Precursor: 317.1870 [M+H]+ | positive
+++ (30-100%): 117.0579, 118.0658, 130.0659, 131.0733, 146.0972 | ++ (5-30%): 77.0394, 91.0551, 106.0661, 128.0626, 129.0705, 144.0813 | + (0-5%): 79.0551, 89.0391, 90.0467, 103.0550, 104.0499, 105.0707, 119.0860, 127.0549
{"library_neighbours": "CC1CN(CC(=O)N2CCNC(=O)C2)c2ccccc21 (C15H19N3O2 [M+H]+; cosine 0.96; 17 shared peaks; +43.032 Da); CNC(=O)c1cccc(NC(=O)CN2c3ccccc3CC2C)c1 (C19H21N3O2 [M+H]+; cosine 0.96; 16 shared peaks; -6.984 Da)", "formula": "C18H24N2O3", "precursor_ion": "C18H25N2O3+", "fragments": "146.0972 C10H12N+; 144.0813 C10H10N+; 131.0733 C9H9N+; 130.0659 C9H8N+; 118.0658 C8H8N+; 117.0579 C8H7N+; 106.0661 C7H8N+; 91.0551 C7H7+", "smiles": "O=C(OC)C1CCN(C(=O)CN2c3ccccc3CC2C)CC1", "name": "methyl 1-[2-(2-methyl-2,3-dihydro-1H-indol-1-yl)acetyl]piperidine-4-carboxylate", "instrument": "Bruker timsTOF Pro 2", "collision_energy": "60 eV"}
